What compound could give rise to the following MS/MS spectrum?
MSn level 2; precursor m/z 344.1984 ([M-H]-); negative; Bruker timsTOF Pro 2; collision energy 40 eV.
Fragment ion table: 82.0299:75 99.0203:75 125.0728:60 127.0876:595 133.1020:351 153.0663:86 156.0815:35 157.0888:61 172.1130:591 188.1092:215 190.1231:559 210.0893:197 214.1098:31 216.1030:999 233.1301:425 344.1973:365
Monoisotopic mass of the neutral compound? 345.2052
Elemental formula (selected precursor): C19H26N3O3-
Peak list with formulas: 233.1301 C13H17N2O2-; 216.1030 C13H14NO2-; 210.0893 C9H12N3O3-; 190.1231 C12H16NO-; 188.1092 C12H14NO-; 172.1130 C12H14N-; 133.1020 C10H13-; 127.0876 C6H11N2O-
Calculated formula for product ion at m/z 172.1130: C12H14N-
What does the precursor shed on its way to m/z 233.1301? C6H9NO
What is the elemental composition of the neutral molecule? C19H27N3O3
Q: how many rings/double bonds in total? 8
Notes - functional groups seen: amide, lactam, benzene ring
Which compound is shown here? 2-[(4-tert-butylphenyl)formamido]-N-(7-oxoazepan-4-yl)acetamide
Can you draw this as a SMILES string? C(=O)(CNC(=O)c1ccc(C(C)(C)C)cc1)NC1CCNC(=O)CC1
